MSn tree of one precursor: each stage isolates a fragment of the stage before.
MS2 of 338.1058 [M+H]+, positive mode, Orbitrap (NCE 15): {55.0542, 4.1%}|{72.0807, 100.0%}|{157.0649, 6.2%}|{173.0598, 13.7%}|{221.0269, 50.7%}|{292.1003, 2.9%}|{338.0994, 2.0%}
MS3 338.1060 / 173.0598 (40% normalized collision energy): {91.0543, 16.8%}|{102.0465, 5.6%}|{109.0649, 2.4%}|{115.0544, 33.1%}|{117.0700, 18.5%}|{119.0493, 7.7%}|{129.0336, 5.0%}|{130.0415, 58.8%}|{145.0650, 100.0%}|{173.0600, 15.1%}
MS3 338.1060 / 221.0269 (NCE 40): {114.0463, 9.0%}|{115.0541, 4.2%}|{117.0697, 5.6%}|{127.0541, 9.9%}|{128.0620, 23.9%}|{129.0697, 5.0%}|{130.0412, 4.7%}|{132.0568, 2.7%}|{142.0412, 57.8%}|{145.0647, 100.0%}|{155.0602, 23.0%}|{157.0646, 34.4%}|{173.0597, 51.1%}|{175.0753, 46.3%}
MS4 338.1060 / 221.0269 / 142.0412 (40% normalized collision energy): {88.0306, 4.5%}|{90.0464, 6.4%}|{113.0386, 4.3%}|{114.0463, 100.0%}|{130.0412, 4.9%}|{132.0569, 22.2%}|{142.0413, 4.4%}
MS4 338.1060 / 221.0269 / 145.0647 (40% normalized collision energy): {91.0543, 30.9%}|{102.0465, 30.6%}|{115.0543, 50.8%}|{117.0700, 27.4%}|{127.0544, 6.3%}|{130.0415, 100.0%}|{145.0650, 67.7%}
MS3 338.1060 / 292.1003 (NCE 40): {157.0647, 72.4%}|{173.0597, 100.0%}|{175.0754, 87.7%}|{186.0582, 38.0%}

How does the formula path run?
C16H20NO5S+, minus C5H11NO2 gives C11H9O3S+, minus CH3O2S gives C10H6O+
C16H20NO5S+, minus C5H11NO2 gives C11H9O3S+, minus CO2S gives C10H9O+
C16H20NO5S+, minus CH2O2 gives C15H18NO3S+
- Chemical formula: C16H19NO5S
- 2D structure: COc1ccc(S(=O)(=O)NC(C(=O)O)C(C)C)c2ccccc12
